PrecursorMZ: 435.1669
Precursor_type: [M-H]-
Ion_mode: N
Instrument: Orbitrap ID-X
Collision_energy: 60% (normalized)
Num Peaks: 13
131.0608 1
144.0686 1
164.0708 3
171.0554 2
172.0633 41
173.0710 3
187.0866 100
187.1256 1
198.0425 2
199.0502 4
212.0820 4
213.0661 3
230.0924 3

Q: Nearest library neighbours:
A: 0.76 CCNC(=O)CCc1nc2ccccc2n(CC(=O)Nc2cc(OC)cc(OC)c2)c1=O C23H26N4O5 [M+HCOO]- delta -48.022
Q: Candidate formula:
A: C23H24N4O5
Q: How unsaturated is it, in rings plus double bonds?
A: 14
Q: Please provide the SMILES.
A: CCOC(=O)c1cccc(NC(=O)Cn2c(=O)c(CCC(=O)NC)nc3ccccc32)c1
Q: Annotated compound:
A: ETHYL 3-(2-{3-[2-(METHYLCARBAMOYL)ETHYL]-2-OXO-1,2-DIHYDROQUINOXALIN-1-YL}ACETAMIDO)BENZOATE
